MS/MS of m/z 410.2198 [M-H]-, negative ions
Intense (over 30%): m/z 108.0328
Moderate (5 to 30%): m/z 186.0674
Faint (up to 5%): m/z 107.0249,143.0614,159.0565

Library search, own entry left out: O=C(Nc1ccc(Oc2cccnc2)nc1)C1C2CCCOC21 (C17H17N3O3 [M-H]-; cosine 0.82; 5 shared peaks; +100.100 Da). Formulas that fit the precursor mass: C22H29N5O3 (+0.1 ppm), C20H31F2N5S (+0.6 ppm), C18H33F3N3O2P (+2.0 ppm); 28 CHNOPSFCl formulas within 5 ppm. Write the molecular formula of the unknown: C22H29N5O3. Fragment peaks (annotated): 186.0674 C10H8N3O-, 108.0328 C5H4N2O-. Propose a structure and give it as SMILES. O=C(C(CC)CC)N1CCC(NC(=O)Nc2ccc(Oc3cccnc3)nc2)CC1. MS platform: Orbitrap ID-X. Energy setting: NCE 60%.
